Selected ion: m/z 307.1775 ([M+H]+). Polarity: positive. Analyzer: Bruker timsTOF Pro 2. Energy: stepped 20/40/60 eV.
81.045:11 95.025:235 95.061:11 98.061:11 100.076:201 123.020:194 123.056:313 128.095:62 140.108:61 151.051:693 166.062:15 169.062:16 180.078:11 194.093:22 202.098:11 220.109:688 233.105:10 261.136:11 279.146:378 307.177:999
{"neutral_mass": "306.1692", "candidate_formulas": "C12H23FN4O4 (-0.4 ppm), C15H22N4O3 (+3.4 ppm), C9H23N8O2P (+6.7 ppm), C10H20F2N8O (-8.5 ppm); 17 CHNOPSFCl formulas within 10 ppm", "formula": "C15H22N4O3", "fragments": "279.146 C13H19N4O3+; 220.109 C11H14N3O2+; 151.051 C7H7N2O2+", "diagnostic_ions": "100.076 = methylene-morpholinium", "smiles": "CCOc1cnc(C(=O)N2CCC(N3CCOCC3)C2)cn1"}
